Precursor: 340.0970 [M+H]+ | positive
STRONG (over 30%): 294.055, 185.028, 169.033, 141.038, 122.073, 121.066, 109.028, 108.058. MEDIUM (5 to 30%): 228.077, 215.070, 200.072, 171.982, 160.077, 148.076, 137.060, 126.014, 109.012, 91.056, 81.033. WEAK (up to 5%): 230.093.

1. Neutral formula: C14H17N3O5S
2. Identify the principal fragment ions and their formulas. 294.055 C12H12N3O4S+; 185.028 C8H9O3S+; 171.982 C4H2N3O3S+; 169.033 C8H9O2S+; 141.038 C7H9OS+; 121.066 C8H9O+; 109.012 C6H5S+; 91.056 C7H7+
3. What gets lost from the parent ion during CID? C2H6O (ethanol) to 294.055
4. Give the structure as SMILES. CCOC(=O)c1cc(NS(=O)(=O)c2ccc(OC)cc2C)[nH]n1
5. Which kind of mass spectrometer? Bruker timsTOF Pro 2
6. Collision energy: 40 eV
7. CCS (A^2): 182.0
